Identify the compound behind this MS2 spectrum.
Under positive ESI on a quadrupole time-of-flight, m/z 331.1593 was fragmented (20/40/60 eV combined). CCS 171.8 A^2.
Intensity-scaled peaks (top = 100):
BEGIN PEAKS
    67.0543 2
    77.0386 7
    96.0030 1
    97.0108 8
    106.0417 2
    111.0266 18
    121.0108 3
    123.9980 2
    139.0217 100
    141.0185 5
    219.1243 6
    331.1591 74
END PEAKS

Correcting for [M+H]+, the parent compound comes out at 331.1593 - 1.0073 = 330.1520 Da.
formula_candidates=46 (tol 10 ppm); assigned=C17H22N4OS; error=+1.8 ppm; rdbe=9
Major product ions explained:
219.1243 C11H15N4O+, loss of C6H8S
139.0217 C7H7OS+, loss of C10H16N4
121.0108 C7H5S+, loss of C10H18N4O
111.0266 C6H7S+, loss of C11H16N4O
97.0108 C5H5S+, loss of C12H18N4O
Cleavage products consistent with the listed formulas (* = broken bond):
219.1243 *C(=O)N1CCCN(c2ccc(C)nn2)CC1
139.0217 *C(=O)c1sccc1CC
111.0266 *c1sccc1CC
97.0108 *Cc1ccsc1*
The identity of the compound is CCc1ccsc1C(=O)N1CCCN(c2ccc(C)nn2)CC1, formula C17H22N4OS.
Closely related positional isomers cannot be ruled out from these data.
